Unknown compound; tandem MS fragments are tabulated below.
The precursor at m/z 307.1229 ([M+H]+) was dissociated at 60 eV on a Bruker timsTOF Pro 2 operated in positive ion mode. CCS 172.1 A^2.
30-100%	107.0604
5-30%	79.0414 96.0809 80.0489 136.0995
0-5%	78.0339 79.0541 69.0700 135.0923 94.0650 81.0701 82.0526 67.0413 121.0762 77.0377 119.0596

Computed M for [M+H]+: 307.1229 - 1.0073 = 306.1156
Of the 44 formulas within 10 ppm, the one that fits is C14H18N4O2S (+1.9 ppm, RDBE 8).
Peak-by-peak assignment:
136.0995 C8H12N2+, loss of C6H7N2O2S
107.0604 C6H7N2+, loss of C8H12N2O2S
80.0489 C5H6N+, loss of C9H13N3O2S
79.0414 C5H5N+, loss of C9H14N3O2S
78.0339 C5H4N+, loss of C9H15N3O2S
Output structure CC1CCCc2nc(S(=O)(=O)N(C)c3cccnc3)cn21, formula C14H18N4O2S.
